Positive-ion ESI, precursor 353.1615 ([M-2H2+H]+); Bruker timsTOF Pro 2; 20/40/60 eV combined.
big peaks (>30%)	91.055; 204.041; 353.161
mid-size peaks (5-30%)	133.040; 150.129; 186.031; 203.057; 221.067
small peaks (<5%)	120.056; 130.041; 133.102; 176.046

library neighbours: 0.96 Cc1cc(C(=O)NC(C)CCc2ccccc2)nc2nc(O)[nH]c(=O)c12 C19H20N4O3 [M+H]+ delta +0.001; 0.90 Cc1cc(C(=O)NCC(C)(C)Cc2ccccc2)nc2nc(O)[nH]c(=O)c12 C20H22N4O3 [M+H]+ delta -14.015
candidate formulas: C19H24N4O3 (+1.9 ppm), C17H29N2O4P (-2.7 ppm), C15H30ClFN2O4 (-6.4 ppm), C16H25F5N2O (-8.9 ppm); 50 CHNOPSFCl formulas within 10 ppm
formula: C19H24N4O3
precursor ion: C19H21N4O3+
fragments: 221.067 C9H9N4O3+; 204.041 C9H6N3O3+; 203.057 C9H7N4O2+; 176.046 C8H6N3O2+; 150.129 C10H16N+; 133.102 C10H13+; 133.040 C7H5N2O+; 91.055 C7H7+
diagnostic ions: 91.055 = benzyl/tropylium
smiles: Cc1noc(COC2CN(C(=O)C3CCCN3Cc3ccccc3)C2)n1
